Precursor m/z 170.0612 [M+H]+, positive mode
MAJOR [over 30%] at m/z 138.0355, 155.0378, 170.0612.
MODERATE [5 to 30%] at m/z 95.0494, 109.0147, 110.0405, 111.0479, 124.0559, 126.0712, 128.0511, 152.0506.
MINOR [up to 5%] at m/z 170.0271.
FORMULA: C8H8FNO2
PRECURSOR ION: C8H9FNO2+
FRAGMENTS: 155.0378 C7H6FNO2+, 152.0506 C8H7FNO+, 138.0355 C7H5FNO+, 126.0712 C7H9FN+, 124.0559 C7H7FN+, 111.0479 C6H6FN+, 110.0405 C6H5FN+, 95.0494 C6H7O+
SMILES: CNc1ccc(C(=O)O)cc1F
INSTRUMENT: Orbitrap ID-X
COLLISION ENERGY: NCE 20/30/60 merged
